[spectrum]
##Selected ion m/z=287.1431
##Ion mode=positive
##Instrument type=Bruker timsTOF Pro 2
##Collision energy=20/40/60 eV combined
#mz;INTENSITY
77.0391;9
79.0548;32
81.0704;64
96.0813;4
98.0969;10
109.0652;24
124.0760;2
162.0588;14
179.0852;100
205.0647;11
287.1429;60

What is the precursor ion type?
[M+H]+
Which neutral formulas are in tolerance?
C13H20ClFN4 (-0.8 ppm), C13H22N2O3S (+2.5 ppm), C12H24ClFO4 (+3.9 ppm); 26 CHNOPSFCl formulas within 10 ppm
Neutral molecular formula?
C13H22N2O3S
Can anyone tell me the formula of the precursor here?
C13H23N2O3S+
Product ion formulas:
179.0852 C6H15N2O2S+, 81.0704 C6H9+, 79.0548 C6H7+
Does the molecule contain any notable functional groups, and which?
amide, sulfonamide, piperidine
Annotated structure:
NS(=O)(=O)CC1CCCN(C(=O)C2CC2C2CC2)C1
